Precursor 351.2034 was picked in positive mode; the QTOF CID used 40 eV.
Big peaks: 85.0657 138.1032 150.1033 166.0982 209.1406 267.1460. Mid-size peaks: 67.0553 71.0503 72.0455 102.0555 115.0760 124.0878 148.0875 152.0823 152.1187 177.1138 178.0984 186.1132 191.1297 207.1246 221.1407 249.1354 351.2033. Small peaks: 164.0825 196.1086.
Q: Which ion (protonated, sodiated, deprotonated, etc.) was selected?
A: [M+H]+
Q: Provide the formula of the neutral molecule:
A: C17H26N4O4
Q: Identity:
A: 1-{2-[2-(dimethylamino)pyrimidin-4-yl]morpholin-4-yl}-2-[(oxolan-2-yl)methoxy]ethan-1-one
Q: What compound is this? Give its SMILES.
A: CN(C)c1nccc(C2CN(C(=O)COCC3CCCO3)CCO2)n1
